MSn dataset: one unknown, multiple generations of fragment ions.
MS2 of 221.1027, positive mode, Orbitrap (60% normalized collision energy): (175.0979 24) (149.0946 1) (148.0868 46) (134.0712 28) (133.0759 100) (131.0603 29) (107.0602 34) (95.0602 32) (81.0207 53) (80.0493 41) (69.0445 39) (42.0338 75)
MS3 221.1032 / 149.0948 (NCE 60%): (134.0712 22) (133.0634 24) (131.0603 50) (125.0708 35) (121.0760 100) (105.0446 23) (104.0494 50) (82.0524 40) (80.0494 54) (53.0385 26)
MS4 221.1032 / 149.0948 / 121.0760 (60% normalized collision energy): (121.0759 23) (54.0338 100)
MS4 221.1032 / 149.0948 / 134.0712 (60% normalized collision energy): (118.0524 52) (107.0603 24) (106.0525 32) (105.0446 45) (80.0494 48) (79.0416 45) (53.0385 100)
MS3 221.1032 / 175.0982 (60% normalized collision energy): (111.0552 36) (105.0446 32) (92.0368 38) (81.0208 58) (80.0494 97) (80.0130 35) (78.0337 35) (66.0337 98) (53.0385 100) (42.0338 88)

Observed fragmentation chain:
C10H13N4O2+, minus CH2O2 gives C9H11N4+
Note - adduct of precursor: [M+H]+
Predicted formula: C10H12N4O2
Canonical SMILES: O=C(O)c1c(C)nn(C)c1-n1cc(C)cn1
